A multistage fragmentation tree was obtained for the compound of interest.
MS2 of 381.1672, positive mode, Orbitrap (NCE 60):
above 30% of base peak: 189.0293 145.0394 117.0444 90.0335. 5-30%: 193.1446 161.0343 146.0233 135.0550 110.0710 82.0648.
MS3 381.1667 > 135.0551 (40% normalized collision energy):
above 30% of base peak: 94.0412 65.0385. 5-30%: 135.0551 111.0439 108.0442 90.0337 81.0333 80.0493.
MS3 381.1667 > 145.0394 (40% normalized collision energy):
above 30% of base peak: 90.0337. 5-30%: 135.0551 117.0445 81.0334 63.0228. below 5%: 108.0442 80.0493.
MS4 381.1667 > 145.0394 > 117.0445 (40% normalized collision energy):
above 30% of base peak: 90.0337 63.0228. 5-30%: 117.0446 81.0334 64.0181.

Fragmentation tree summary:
C19H21N6O3+ -(C12H14N4O2)-> C7H7N2O+
C19H21N6O3+ -(C11H16N4O2)-> C8H5N2O+ -(CO)-> C7H5N2+
1. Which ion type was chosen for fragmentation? [M+H]+
2. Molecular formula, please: C19H20N6O3
3. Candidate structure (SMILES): O=C(c1cccc(-c2noc(=O)[nH]2)c1)N1CCC(c2nnc3n2CCC3)CC1
